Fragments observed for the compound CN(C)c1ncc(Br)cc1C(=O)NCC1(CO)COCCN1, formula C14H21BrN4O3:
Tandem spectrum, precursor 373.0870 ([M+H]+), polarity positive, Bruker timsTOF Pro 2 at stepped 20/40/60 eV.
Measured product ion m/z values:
226.982  100 "C8H8BrN2O+"; 355.077  61 "C14H20BrN4O2+"; 373.088  47 "C14H22BrN4O3+"; 119.061  20 "C7H7N2+"; 155.945  19 "C5H3BrN+"; 198.987  19 "C7H8BrN2+"; 112.077  10 "C6H10NO+"
Ion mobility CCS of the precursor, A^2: 180.5
